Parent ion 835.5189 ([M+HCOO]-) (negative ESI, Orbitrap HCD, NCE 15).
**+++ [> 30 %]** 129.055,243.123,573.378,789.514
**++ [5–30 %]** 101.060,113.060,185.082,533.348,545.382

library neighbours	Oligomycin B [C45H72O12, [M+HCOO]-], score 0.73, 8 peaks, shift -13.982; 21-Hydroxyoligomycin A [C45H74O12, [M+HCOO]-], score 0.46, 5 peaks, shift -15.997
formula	C45H74O11
class	Macrolides and analogues
np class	Polyketides > Macrolides
smiles	O=C1C(C)C(O)C(C)C=CC(=O)OC2C(C)C(CCC(CC)C=CC=CCC(C)C(O)C(C)(O)C(=O)C(C)C(O)C1C)OC1(CCC(C)C(CC(C)O)O1)C2C
name	Oligomycin A
